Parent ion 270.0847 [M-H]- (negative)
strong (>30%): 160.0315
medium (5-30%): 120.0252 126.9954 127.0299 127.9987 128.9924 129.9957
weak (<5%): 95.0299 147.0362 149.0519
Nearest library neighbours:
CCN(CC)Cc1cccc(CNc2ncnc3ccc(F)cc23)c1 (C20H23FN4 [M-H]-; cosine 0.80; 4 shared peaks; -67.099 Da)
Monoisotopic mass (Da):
271.0921
Formulas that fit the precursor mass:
C15H11F2N3 (-0.5 ppm), C9H21NO4S2 (+2.9 ppm), C7H18N3O6P (-5.0 ppm); 12 CHNOPSFCl formulas within 5 ppm
So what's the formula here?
C15H11F2N3
Which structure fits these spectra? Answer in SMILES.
Fc1ccc(CNc2ncnc3ccc(F)cc23)cc1
What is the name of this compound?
Spautin-1
Which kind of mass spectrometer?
Orbitrap ID-X
Energy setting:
NCE 60%
